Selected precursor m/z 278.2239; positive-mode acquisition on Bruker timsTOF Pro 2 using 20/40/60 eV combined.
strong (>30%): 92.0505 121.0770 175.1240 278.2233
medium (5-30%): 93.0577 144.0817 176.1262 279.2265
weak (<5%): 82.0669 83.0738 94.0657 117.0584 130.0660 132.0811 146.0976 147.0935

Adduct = [M+H]+
Formula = C16H27N3O
Smiles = CCC(C)(O)CNC1CCN(Cc2ccccn2)CC1
